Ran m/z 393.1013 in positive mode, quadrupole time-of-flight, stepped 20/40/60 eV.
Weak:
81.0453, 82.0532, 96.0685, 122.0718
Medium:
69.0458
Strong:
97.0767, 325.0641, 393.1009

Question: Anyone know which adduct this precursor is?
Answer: [M+H]+
Question: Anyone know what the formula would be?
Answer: C15H16F4N4O2S
Question: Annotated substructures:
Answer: tertiary amine; sulfonamide; benzene ring; piperazine; imidazole; trifluoromethyl; aryl fluoride
Question: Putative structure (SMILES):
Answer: CN1CCN(S(=O)(=O)c2ccc(F)cc2C(F)(F)F)CC1c1ncc[nH]1
